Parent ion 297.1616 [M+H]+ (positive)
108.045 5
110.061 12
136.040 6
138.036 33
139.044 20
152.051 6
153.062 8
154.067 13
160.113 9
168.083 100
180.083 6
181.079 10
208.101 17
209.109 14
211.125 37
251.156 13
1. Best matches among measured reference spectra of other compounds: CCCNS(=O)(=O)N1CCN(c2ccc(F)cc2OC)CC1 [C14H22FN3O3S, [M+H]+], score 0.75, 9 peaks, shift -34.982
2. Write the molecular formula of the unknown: C15H21FN2O3
3. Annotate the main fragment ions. 211.125 C11H16FN2O+, 168.083 C9H11FNO+, 138.036 C7H5FNO+
4. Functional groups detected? amide, alcohol, methoxy, aniline nitrogen, benzene ring, piperazine, aryl fluoride
5. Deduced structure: COc1cccc(F)c1N1CCN(C(=O)C(C)(C)O)CC1
6. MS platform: Bruker timsTOF Pro 2
7. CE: 40 eV
